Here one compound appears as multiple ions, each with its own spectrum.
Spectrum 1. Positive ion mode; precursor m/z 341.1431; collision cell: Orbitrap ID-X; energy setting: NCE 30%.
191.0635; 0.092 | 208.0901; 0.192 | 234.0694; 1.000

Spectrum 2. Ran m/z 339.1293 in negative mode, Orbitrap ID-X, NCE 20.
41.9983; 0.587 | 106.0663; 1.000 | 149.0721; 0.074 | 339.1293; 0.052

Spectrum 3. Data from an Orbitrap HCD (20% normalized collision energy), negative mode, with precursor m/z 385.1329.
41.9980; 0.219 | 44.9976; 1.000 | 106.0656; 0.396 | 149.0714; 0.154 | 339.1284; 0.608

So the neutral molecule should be 340.1358 from 341.1431 as [M+H]+; 340.1366 from 339.1293 as [M-H]-; 340.1347 from 385.1329 as [M+HCOO]-.
formula	C18H20N4OS
fragments	from the [M+H]+ precursor, 234.0694 C11H12N3OS+; 208.0901 C10H14N3S+; 191.0635 C10H11N2S+
smiles	c1(CCNC(=O)Nc2ccccc2C)nc(-c2cccs2)cn1C
